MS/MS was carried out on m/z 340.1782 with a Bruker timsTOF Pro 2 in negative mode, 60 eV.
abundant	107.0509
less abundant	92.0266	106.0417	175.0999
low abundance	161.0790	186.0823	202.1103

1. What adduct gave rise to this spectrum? [M-H]-
2. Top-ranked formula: C18H23N5O2
3. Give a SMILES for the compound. CC(C)c1cc(NCC(O)COc2cccc(C)c2)n2ncnc2n1
4. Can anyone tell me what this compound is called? 1-(3-methylphenoxy)-3-{[5-(propan-2-yl)-[1,2,4]triazolo[1,5-a]pyrimidin-7-yl]amino}propan-2-ol
